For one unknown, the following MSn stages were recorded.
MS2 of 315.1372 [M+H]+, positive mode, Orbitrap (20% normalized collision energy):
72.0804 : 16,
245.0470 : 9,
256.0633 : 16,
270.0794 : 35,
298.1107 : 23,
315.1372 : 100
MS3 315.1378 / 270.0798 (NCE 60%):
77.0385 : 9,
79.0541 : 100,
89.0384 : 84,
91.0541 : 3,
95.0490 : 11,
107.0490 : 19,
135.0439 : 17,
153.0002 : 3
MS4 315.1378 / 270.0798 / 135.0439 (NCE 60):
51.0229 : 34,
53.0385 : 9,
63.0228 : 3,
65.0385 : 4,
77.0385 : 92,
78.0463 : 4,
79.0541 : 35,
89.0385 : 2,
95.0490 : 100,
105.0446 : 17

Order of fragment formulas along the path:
C14H23N2O4S+, minus C2H7N gives C12H16NO4S+, minus C4H9NO2S gives C8H7O2+
1. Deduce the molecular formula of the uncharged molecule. C14H22N2O4S
2. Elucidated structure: c1(CC(=O)OCC)cccc(S(=O)(=O)NC(C)CCN)c1
